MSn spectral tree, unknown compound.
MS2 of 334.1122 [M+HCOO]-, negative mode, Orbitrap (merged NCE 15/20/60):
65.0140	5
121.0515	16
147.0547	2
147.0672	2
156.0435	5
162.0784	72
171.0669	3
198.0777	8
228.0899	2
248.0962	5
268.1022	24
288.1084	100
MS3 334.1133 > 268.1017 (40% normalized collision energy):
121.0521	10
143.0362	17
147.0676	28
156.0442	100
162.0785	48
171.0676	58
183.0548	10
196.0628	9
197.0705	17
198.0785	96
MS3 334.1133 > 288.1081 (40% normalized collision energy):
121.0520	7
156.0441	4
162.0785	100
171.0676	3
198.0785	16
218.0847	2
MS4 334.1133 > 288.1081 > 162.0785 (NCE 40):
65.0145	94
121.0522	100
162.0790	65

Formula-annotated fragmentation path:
C12H15F3N5O3- -(CH3FO2)-> C11H12F2N5O-
C12H15F3N5O3- -(CH2O2)-> C11H13F3N5O- -(C4H5F3O)-> C7H8N5-
- What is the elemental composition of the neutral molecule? C11H14F3N5O
- Tentative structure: Cc1nc(NC(CO)CC(F)(F)F)c2cnn(C)c2n1
